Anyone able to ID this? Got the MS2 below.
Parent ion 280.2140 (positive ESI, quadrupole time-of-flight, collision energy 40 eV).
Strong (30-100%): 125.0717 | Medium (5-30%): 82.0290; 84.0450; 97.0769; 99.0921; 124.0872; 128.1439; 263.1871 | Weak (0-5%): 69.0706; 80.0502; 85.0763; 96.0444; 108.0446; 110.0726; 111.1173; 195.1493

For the [M+H]+ case the neutral comes to 280.2140 - 1.0073 = 279.2067 Da.
Candidate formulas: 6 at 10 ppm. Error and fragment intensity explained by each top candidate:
C11H26FN5O2 -1.2 ppm, 19%
C14H25N5O +2.9 ppm, 100%
C12H30N3O2P -3.0 ppm, 19%
C13H29NO5 +7.7 ppm, 7%
C11H29N5OS -9.2 ppm, 12%
Best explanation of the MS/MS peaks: C14H25N5O (+2.9 ppm, RDBE 5).
Peak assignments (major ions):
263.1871 C14H23N4O+, loss of ammonia (H3N)
128.1439 C8H18N+, loss of C6H8N4O
111.1173 C8H15+, loss of C6H11N5O
110.0726 C5H8N3+, loss of C9H18N2O
84.0450 C4H6NO+, loss of C10H20N4
82.0290 C4H4NO+, loss of C10H22N4
69.0706 C5H9+, loss of C9H17N5O
Structural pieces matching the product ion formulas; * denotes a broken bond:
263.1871 *CCCn1cc(C(=O)NCCC2CCCCC2)nn1
128.1439 *NCCC1CCCCC1
111.1173 *CCC1CCCCC1
110.0726 *CCCn1cc(*)nn1
The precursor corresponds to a C14H25N5O species with structure NCCCn1cc(C(=O)NCCC2CCCCC2)nn1.
